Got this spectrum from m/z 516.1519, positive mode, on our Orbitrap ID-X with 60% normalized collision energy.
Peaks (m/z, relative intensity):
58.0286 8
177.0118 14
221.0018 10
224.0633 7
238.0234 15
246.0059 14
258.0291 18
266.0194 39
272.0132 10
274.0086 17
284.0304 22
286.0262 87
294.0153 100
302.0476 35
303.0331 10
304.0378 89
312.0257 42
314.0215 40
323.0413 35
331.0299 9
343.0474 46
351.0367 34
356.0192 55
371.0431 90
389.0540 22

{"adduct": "[M+H]+", "formula": "C21H24F3N5O5S", "fragments": "371.0431 C14H10F3N4O3S+, 304.0378 C13H10N3O4S+, 58.0286 C2H4NO+", "groups": "amide, alcohol, thiophene, pyrazole, pyrimidine, trifluoromethyl", "smiles": "Cc1[nH]nc(C(F)(F)F)c1Cc1sc2c(c1C(=O)N1CC(C)(O)CO1)c(=O)n(C)c(=O)n2C(C)C"}
